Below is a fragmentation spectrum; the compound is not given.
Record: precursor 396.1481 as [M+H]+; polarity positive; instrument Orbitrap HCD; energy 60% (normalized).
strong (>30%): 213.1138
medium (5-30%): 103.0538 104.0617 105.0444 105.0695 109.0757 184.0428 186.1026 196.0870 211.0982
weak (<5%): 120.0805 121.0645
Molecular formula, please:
C20H21N5O2S
Identify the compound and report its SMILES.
CC(Nc1nc(-c2cccnc2)nc2c1CCC2)c1cccc(S(N)(=O)=O)c1
